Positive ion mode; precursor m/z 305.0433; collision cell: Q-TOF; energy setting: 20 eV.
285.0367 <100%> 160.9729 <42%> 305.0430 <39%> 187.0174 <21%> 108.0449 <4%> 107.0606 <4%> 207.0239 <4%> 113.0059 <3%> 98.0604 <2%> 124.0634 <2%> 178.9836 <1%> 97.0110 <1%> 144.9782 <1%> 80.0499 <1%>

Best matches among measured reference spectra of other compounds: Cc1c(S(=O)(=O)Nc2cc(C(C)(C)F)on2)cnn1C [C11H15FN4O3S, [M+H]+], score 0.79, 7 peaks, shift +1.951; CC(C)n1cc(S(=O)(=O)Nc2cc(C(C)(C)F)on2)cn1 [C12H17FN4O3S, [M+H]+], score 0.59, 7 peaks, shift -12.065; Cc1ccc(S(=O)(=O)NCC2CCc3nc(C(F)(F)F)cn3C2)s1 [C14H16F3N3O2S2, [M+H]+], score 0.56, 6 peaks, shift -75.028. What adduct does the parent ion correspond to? [M+H]+. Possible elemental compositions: C11H5FN6O4 (+1.3 ppm), C11H13FN2O3S2 (+2.8 ppm), C16H10F2O2S (-3.1 ppm); 76 CHNOPSFCl formulas within 10 ppm. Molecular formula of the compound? C11H13FN2O3S2. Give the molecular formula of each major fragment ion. 285.0367 C11H13N2O3S2+; 187.0174 C6H7N2O3S+; 160.9729 C5H5O2S2+; 108.0449 C6H6NO+; 107.0606 C6H7N2+. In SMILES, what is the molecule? Cc1ccsc1S(=O)(=O)Nc1cc(C(C)(C)F)on1.
